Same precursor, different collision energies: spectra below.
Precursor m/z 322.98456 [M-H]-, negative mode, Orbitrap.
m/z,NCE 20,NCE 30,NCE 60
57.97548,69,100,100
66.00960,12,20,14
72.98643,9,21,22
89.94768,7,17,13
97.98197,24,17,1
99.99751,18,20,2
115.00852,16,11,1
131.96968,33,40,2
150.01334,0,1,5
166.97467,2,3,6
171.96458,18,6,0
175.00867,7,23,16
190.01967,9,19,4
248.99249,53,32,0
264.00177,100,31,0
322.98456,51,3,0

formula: C10H8N6OS3
smiles: Nc1nnc(SCC(=O)Nc2cccc3nsnc23)s1
